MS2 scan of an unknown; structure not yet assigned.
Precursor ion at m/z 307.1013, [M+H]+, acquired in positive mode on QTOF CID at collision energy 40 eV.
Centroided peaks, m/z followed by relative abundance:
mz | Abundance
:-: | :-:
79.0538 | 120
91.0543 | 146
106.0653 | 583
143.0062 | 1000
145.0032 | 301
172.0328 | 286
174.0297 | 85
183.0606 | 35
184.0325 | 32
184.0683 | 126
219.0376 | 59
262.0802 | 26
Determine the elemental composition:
C16H16ClFN2O
Connectivity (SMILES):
CN(Cc1ccc(Cl)c(F)c1)C(=O)C(N)c1ccccc1
